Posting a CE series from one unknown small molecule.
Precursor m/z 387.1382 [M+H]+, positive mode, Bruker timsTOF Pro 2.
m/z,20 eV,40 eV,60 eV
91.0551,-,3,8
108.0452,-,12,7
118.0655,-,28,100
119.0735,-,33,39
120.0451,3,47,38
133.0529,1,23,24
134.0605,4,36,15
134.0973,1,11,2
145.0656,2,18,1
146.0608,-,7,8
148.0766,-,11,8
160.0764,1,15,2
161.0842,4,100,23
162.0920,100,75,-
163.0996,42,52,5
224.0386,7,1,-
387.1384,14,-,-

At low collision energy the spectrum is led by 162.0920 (C10H12NO+); at high energy, 118.0655 (C8H8N+) takes over.
Formula:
C20H22N2O4S
Structure, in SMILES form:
CCC1CN(S(=O)(=O)c2ccc3c(c2)CCN3C(C)=O)c2ccccc2O1
Identify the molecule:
1-{5-[(2-ethyl-3,4-dihydro-2H-1,4-benzoxazin-4-yl)sulfonyl]-2,3-dihydro-1H-indol-1-yl}ethan-1-one
